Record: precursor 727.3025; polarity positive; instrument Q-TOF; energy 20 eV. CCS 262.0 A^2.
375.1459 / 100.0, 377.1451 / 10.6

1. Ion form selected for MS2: [2M+Na]+
2. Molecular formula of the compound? C16H24N4O3S
3. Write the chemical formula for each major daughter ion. 375.1459 C16H24N4NaO3S+
4. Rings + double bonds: 7
